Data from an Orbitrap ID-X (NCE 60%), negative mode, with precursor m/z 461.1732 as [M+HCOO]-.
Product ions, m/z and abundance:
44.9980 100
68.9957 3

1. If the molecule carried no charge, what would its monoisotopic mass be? 416.1748
2. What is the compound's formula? C22H25FN2O5
3. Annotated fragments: 44.9980 CHO2-
4. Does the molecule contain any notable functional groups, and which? amide; alcohol; carbamate; benzene ring; pyrrolidine; aryl fluoride
5. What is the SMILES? CN(CCOc1ccccc1F)C(=O)C1CC(O)CN1C(=O)OCc1ccccc1
